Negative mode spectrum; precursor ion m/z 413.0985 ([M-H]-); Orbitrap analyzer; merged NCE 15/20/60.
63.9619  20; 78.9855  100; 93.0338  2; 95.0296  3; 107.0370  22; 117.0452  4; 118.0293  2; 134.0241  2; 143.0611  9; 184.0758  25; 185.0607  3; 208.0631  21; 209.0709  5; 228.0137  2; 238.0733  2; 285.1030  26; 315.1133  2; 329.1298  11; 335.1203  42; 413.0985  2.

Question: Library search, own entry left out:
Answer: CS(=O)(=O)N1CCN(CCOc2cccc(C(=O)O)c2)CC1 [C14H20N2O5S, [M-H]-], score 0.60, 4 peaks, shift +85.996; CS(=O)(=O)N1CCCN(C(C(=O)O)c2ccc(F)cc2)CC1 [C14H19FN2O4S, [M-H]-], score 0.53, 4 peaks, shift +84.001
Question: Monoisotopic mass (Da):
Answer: 414.1050
Question: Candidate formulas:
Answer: C21H25ClF2S2 (+0.8 ppm), C15H23N6O2PS2 (-0.9 ppm), C21H19FN2O4S (+2.0 ppm), C13H15FN8O7 (+2.4 ppm); 116 CHNOPSFCl formulas within 5 ppm
Question: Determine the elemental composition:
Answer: C21H19FN2O4S
Question: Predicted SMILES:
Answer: CS(=O)(=O)N(CC(=O)Nc1ccc(Oc2ccccc2)cc1)c1ccccc1F
